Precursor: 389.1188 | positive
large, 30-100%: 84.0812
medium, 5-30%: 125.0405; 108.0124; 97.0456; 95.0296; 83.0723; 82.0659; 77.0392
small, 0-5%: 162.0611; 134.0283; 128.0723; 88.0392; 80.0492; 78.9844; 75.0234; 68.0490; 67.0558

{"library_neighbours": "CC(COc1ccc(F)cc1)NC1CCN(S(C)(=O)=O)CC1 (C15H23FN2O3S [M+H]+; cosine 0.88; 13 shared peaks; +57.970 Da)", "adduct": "[M+H]+", "candidate_formulas": "C12H18ClFN10S (+1.6 ppm), C16H21FN2O6S (+2.8 ppm), C22H22F2S2 (-4.1 ppm), C27H16O3 (+4.1 ppm), C22H14F2N4O (-5.3 ppm); 158 CHNOPSFCl formulas within 10 ppm", "formula": "C16H21FN2O6S", "fragments": "97.0456 C6H6F+; 95.0296 C6H4F+; 84.0812 C5H10N+", "rdbe": "7", "groups": "carboxylic acid, amide, sulfonamide, benzene ring, piperidine, aryl fluoride", "smiles": "CS(=O)(=O)N1CCC(N(CC(=O)O)C(=O)COc2ccccc2F)CC1", "instrument": "Bruker timsTOF Pro 2", "collision_energy": "60 eV", "ccs": "188.3"}
